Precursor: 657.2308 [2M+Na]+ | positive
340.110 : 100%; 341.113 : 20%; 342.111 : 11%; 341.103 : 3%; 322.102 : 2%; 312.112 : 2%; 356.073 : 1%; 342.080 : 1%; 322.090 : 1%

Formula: C16H19N3O2S
Instrument: Bruker timsTOF Pro 2
Collision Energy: stepped 20/40/60 eV
Ccs: 255.0
